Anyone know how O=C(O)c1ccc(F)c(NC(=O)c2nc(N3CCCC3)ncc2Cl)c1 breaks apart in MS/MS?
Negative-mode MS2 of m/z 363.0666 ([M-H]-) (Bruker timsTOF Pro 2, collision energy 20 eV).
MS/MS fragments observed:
- LOW [0-5%]: 299.095, 327.090
- MID [5-30%]: 182.049, 263.094, 299.071, 319.078, 343.060
- HIGH [30-100%]: 283.101, 363.067
Ion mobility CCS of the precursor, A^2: 251.2
